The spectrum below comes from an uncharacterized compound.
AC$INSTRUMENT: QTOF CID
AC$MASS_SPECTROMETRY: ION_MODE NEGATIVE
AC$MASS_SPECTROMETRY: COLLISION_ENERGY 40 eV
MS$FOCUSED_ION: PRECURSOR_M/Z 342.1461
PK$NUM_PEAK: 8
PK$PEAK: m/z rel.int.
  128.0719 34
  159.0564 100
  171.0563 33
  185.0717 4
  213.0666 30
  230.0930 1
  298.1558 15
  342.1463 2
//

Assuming [M-H]-, what neutral mass results? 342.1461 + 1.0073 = 343.1534 Da.
10 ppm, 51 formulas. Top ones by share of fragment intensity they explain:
C18H21N3O4 +0.5 ppm, 100%
C11H21N9O2S -1.5 ppm, 100%
C16H26NO5P -4.3 ppm, 100%
C17H26ClNO4 -4.8 ppm, 100%
Tied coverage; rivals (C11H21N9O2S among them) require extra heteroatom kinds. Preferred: C18H21N3O4, +0.5 ppm, RDBE 10.
Product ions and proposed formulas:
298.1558 C17H20N3O2-, loss of carbon dioxide (CO2)
213.0666 C12H9N2O2-, loss of C6H11NO2
171.0563 C10H7N2O-, loss of C8H13NO3
159.0564 C9H7N2O-, loss of C9H13NO3
128.0719 C6H10NO2-, loss of C12H10N2O2
Interpreted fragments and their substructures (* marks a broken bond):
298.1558 *C1CCCN(C(=O)CCCc2nc3ccccc3c(=O)[nH]2)C1
213.0666 *C(=O)CCCc1nc2ccccc2c(=O)[nH]1
171.0563 *CCc1nc2ccccc2c(=O)[nH]1
159.0564 *Cc1nc2ccccc2c(=O)[nH]1
Correct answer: c1(=O)[nH]c(CCCC(=O)N2CCCC(C(=O)O)C2)nc2ccccc12 with formula C18H21N3O4
